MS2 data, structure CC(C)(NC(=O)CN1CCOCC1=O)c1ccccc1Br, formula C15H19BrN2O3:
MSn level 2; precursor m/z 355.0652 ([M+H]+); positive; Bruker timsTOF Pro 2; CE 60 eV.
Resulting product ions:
strong: 168.965 | medium: 86.061 [C4H8NO+] 89.039 90.047 114.056 [C5H8NO2+] 117.071 [C9H9+]
CCS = 237.9
